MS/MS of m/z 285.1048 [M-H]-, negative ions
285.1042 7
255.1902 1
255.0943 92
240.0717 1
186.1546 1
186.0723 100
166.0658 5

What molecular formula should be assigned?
C16H15FN2O2
Which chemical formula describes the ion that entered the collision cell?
C16H14FN2O2-
Annotate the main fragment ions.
255.0943 C15H12FN2O-, 186.0723 C12H9FN-, 166.0658 C12H8N-
Structure, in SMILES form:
O=C(NC1COC1)c1cc(C2CC2)nc2ccc(F)cc12
What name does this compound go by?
2-cyclopropyl-6-fluoro-N-(oxetan-3-yl)quinoline-4-carboxamide
Instrument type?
Bruker timsTOF Pro 2
CE:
20 eV
CCS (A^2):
170.2
